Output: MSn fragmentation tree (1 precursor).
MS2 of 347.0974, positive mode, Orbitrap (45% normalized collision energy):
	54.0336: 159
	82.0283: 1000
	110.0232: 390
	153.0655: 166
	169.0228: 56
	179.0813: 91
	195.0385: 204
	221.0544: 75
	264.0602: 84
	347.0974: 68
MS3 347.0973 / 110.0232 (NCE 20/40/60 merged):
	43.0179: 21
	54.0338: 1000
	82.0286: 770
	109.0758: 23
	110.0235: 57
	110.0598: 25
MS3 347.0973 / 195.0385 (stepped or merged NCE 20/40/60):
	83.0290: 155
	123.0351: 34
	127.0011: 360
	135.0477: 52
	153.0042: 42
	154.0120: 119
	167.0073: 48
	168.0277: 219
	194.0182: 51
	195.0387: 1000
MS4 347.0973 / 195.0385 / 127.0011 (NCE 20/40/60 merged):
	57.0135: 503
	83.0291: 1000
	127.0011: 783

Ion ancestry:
C16H16FN4O2S+, minus C11H12FN3S gives C5H4NO2+
C16H16FN4O2S+, minus C7H8N2O2 gives C9H8FN2S+
{"adduct": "[M+H]+", "formula": "C16H15FN4O2S", "smiles": "Cc1cc(C(=O)N2CCN(c3nc4ccc(F)cc4s3)CC2)no1"}
